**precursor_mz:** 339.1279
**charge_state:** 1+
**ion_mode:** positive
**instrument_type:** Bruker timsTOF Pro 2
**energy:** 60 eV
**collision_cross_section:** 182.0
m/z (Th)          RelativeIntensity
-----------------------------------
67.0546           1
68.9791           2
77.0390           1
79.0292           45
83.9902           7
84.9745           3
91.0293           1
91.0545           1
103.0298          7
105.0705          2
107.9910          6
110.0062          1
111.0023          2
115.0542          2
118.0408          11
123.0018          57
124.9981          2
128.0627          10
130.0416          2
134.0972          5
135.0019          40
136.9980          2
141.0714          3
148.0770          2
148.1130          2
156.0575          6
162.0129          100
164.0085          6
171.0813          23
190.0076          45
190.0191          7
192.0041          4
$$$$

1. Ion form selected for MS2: [M+H]+
2. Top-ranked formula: C18H18N4OS
3. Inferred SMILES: CCN(C(=O)c1csc(-c2cnccn2)n1)c1cc(C)cc(C)c1
4. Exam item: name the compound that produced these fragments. N-(3,5-dimethylphenyl)-N-ethyl-2-(pyrazin-2-yl)-1,3-thiazole-4-carboxamide
